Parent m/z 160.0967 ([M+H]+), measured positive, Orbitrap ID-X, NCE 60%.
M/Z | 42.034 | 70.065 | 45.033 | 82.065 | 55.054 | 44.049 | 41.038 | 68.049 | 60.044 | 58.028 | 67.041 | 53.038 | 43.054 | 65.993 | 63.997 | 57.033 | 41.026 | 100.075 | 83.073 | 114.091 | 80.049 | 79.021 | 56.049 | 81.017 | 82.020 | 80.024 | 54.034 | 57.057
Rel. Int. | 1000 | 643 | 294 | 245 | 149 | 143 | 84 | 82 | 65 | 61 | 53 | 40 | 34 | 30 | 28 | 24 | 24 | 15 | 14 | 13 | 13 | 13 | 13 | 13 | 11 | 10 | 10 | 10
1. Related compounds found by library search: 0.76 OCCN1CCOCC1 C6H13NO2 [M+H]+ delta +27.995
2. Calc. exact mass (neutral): 159.0895
3. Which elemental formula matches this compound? C7H13NO3
4. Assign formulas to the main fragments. 82.065 C5H8N+; 70.065 C4H8N+; 68.049 C4H6N+; 55.054 C4H7+; 45.033 C2H5O+; 44.049 C2H6N+; 42.034 C2H4N+; 41.038 C3H5+
5. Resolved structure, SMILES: N1(CC(=O)O)CC(C)(OC)C1
